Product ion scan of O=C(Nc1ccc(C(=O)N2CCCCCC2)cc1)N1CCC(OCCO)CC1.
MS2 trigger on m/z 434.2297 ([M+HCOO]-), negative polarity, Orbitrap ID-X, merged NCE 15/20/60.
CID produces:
dominant: m/z 217.1355 [C13H17N2O-] 388.2242 [C21H30N3O4-]
intermediate: m/z 41.9984 [CNO-] 44.9979 59.0137 [C2H3O2-]
minor: m/z 61.0294 [C2H5O2-] 92.0507 [C6H6N-] 243.1148 [C14H15N2O2-]
